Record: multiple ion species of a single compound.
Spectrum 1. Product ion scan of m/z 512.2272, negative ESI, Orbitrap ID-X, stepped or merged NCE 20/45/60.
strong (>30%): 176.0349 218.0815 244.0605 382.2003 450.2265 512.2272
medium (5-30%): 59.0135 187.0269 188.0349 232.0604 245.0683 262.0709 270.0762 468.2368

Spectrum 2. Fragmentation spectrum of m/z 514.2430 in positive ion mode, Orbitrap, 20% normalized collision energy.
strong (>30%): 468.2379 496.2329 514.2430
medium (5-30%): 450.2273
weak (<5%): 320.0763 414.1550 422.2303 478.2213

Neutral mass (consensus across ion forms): 513.2345 from 512.2272 as [M-H]-, 513.2357 from 514.2430 as [M+H]+
From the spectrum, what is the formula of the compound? C28H35NO8. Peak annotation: from the [M-H]- precursor, 450.2265 C27H32NO5-; 382.2003 C23H28NO4-; 262.0709 C13H12NO5-; 244.0605 C13H10NO4-; 218.0815 C12H12NO3-. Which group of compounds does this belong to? Organic acids and derivatives > Carboxylic acids and derivatives > Amino acids, peptides, and analogues. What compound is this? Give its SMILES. CC(C)=CCCC1(C)Oc2cc3c(c4c2C2C(O4)C(C)(O)CCC21)CN(C(CCC(=O)O)C(=O)O)C3=O.
